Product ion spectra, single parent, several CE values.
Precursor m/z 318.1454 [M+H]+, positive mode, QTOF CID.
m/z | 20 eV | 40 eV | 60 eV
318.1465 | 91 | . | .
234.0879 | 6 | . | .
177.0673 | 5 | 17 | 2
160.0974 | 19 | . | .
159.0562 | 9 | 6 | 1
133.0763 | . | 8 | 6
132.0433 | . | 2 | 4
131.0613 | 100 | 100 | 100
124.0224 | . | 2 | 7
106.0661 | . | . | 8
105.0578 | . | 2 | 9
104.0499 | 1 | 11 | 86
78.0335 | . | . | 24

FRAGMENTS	160.0974 C7H14NO3+, 131.0613 C8H7N2+, 104.0499 C7H6N+, 78.0335 C5H4N+
FORMULA	C16H19N3O4
SMILES	O=C(O)CN(C(=O)Cc1cnn2ccccc12)C1CCOCC1
